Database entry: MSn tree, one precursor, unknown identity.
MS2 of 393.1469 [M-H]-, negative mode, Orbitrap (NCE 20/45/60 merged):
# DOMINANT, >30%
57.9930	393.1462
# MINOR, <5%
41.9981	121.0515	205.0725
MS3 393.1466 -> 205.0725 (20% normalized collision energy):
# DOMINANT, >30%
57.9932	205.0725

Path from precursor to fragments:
C20H18FN6O2- -(C11H9FN2)-> C9H9N4O2-
FORMULA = C20H19FN6O2
SMILES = O=C(NO)c1cnc(N2CC3C(C2)C3NCc2ccc3cc(F)ccc3n2)nc1
NAME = Nanatinostat
